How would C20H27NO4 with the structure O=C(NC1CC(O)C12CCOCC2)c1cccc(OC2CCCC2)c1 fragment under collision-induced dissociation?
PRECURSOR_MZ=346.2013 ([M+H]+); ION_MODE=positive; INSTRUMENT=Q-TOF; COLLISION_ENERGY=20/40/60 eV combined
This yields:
strong (>30%): 93.0342 121.0296 189.0919 346.2019
medium (5-30%): 328.1913
weak (<5%): 140.1079 206.1186
CCS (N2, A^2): 190.8
